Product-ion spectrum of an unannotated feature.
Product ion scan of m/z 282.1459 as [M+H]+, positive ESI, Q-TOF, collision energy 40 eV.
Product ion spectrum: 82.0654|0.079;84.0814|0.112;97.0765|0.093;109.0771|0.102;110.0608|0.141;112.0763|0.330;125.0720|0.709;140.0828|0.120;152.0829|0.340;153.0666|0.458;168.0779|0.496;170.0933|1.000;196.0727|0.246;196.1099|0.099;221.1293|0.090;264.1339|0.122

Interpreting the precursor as [M+H]+ gives M = 282.1459 - 1.0073, i.e. 281.1386 Da.
Candidates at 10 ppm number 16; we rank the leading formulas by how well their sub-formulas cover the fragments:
C13H19N3O4 +3.8 ppm, 100%
C11H16FN7O -5.0 ppm, 92%
C11H24NO5P -2.1 ppm, 82%
C11H21F2N3OS +4.6 ppm, 80%
Preferred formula C13H19N3O4 -- +3.8 ppm, RDBE 6, strongest fragment support.
How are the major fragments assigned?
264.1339 C13H18N3O3+, loss of water (H2O)
196.0727 C8H10N3O3+, loss of C5H10O
170.0933 C7H12N3O2+, loss of C6H8O2
168.0779 C7H10N3O2+, loss of C6H10O2
153.0666 C7H9N2O2+, loss of C6H11NO2
152.0829 C7H10N3O+, loss of C6H10O3
125.0720 C6H9N2O+, loss of C7H11NO3
112.0763 C6H10NO+, loss of C7H10N2O3
110.0608 C6H8NO+, loss of C7H12N2O3
Best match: 5-[1-(2-methyloxolane-3-carbonyl)piperidin-4-yl]-2,3-dihydro-1,3,4-oxadiazol-2-one (C13H19N3O4), SMILES CC1OCCC1C(=O)N1CCC(c2n[nH]c(=O)o2)CC1
